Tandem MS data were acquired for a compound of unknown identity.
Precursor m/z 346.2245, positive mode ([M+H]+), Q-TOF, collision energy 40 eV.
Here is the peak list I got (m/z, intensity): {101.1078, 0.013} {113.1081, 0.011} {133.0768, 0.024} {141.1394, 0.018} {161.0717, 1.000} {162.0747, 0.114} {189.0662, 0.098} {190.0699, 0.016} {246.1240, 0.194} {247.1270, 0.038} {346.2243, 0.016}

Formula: C18H27N5O2
Smiles: CN1CCN(CCCNC(=O)Cn2c(=O)n(C)c3ccccc32)CC1
